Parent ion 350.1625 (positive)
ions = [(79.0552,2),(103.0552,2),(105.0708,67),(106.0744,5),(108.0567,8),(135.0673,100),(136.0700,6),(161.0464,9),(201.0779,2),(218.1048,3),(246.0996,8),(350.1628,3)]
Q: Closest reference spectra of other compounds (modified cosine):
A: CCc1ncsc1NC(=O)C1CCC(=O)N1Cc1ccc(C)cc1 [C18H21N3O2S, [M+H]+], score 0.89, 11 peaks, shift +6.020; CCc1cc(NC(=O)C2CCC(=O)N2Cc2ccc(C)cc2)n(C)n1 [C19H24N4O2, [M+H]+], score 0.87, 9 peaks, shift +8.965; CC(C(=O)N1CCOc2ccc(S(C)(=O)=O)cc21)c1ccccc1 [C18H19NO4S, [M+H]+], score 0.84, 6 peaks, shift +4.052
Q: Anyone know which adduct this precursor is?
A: [M+H]+
Q: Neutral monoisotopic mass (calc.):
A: 349.1539
Q: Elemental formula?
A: C19H19N5O2
Q: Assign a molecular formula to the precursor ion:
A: C19H20N5O2+
Q: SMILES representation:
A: Cc1ccc(CN2C(=O)CCC2C(=O)Nc2ccc3ncnn3c2)cc1
Q: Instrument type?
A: Bruker timsTOF Pro 2
Q: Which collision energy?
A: 40 eV
Q: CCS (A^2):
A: 183.8
